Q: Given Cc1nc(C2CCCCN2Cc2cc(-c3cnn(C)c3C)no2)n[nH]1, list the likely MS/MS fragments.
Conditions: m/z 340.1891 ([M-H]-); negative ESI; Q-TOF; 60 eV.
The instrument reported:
82.0414	13.7 <C3H4N3->
95.0491	52.2
96.0571	42.1 <C4H6N3->
108.0570	96.5 <C5H6N3->
121.0647	92.5
122.0724	74.4 <C6H8N3->
132.0567	16.4 <C7H6N3->
134.0722	37.4 <C7H8N3->
160.0516	38.9 <C8H6N3O->
163.0993	26.3 <C8H11N4->
165.1146	100.0 <C8H13N4->
177.1147	19.7 <C9H13N4->
Collision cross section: 187.6
